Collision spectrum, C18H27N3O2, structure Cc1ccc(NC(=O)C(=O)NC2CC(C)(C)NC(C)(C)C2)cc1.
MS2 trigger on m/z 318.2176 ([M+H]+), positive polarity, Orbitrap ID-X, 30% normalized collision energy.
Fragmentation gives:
58.065  100 C3H8N+ / 81.070  7 C6H9+ / 84.080  43 C5H10N+ / 110.060  4 C6H8NO+ / 123.117  79 C9H15+ / 140.143  4 C9H18N+ / 245.129  100 C14H17N2O2+ / 318.219  24 C18H28N3O2+
